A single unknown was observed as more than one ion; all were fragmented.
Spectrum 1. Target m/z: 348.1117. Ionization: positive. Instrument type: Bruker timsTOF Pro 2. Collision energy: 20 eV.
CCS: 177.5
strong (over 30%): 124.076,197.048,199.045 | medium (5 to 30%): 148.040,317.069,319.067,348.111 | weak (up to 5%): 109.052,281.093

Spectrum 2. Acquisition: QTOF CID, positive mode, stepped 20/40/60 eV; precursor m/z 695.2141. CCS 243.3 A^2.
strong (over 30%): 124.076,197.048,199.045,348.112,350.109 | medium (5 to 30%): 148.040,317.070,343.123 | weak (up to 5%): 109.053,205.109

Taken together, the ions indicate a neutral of 347.1044 from 348.1117 as [M+H]+; 347.1034 from 695.2141 as [2M+H]+.
Question: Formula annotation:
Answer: C17H18ClN3O3
Question: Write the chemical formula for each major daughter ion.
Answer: from the [2M+H]+ precursor, 348.112 C17H19ClN3O3+, 197.048 C9H10ClN2O+, 148.040 C8H6NO2+, 124.076 C7H10NO+
Question: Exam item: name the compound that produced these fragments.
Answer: 4-chloro-3-({[(2-methoxyphenyl)carbamoyl]methyl}amino)-N-methylbenzamide
Question: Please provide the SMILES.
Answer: c1(C(=O)NC)ccc(Cl)c(NCC(=O)Nc2ccccc2OC)c1
